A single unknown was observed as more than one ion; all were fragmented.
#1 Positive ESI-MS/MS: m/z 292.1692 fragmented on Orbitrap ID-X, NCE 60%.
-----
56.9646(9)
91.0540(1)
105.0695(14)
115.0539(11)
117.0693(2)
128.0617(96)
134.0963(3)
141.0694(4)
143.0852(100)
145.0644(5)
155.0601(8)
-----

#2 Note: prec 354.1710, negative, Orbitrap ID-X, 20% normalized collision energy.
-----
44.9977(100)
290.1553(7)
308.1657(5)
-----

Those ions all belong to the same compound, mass 309.1725 from 292.1692 as [M+H-H2O]+; 309.1728 from 354.1710 as [M+HCOO]-.
formula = C20H23NO2
fragments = from the [M+H-H2O]+ precursor, 145.0644 C10H9O+, 143.0852 C11H11+, 128.0617 C10H8+, 115.0539 C9H7+, 105.0695 C8H9+
smiles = Cc1cccc(CC(=O)NCC2(O)CCc3ccccc3C2)c1
